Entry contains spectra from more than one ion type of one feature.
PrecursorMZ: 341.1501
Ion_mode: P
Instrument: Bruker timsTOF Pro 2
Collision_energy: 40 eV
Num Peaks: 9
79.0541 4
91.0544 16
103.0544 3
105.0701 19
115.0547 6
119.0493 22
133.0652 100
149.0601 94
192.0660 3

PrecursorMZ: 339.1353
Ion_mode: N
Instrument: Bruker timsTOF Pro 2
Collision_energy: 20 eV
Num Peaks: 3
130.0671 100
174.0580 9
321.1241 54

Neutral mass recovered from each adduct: 340.1428 from 341.1501 as [M+H]+; 340.1426 from 339.1353 as [M-H]-.
- What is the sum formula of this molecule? C19H20N2O4
- Major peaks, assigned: from the [M+H]+ precursor, 149.0601 C9H9O2+; 133.0652 C9H9O+; 119.0493 C8H7O+; 105.0701 C8H9+; 91.0544 C7H7+
- Molecular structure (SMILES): O=C(NCCc1ccc2c(c1)OCO2)NC1c2ccccc2CC1O
